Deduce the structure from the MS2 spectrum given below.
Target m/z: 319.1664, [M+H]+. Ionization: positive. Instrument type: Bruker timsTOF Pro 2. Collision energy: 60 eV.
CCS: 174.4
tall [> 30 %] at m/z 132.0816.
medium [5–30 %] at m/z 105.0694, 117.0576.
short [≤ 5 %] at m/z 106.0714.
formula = C17H22N2O4
smiles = CCC(NC(=O)CC1c2ccccc2CCN1C(C)=O)C(=O)O
